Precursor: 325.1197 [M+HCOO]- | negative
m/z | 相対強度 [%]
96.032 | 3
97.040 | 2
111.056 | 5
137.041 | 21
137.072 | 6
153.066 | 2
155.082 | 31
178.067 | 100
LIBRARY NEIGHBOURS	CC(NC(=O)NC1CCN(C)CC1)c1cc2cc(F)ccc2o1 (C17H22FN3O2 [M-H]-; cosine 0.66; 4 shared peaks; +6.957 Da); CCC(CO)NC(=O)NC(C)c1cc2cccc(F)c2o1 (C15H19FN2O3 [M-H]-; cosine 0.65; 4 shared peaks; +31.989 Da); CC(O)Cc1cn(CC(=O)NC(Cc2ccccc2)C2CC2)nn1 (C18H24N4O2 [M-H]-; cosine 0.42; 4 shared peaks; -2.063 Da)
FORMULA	C14H17FN2O3
FRAGMENTS	178.067 C10H9FNO-, 137.041 C8H6FO-, 111.056 C5H7N2O-
SMILES	CC(O)CNC(=O)NC(C)c1cc2cccc(F)c2o1
NAME	1-[1-(7-fluoro-1-benzofuran-2-yl)ethyl]-3-[(2R)-2-hydroxypropyl]urea
INSTRUMENT	Bruker timsTOF Pro 2
COLLISION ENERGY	40 eV
CCS	188.8
